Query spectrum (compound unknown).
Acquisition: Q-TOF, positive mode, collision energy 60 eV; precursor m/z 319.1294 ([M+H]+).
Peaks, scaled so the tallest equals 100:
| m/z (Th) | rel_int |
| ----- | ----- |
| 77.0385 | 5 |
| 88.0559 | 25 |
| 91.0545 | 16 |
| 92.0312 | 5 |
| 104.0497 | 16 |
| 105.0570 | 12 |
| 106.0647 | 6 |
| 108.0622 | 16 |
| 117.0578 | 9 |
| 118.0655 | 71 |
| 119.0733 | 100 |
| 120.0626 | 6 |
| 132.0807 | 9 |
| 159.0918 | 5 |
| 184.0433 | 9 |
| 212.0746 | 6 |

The [M+H]+ assignment implies a neutral mass of 319.1294 - 1.0073 = 318.1221 Da.
Taking C14H20F2N2O2S from the 56 candidates at 10 ppm (+2.4 ppm error, RDBE 5).
Working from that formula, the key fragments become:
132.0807 C9H10N+, loss of C5H11F2NO2S
119.0733 C8H9N+, loss of C6H12F2NO2S
118.0655 C8H8N+, loss of C6H13F2NO2S
108.0622 C4H8F2N+, loss of C10H13NO2S
105.0570 C7H7N+, loss of C7H14F2NO2S
104.0497 C7H6N+, loss of C7H15F2NO2S
88.0559 C4H7FN+, loss of C10H14FNO2S
This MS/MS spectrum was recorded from CCS(=O)(=O)c1ccc(N2CCN(CC(F)F)CC2)cc1, which has the formula C14H20F2N2O2S.
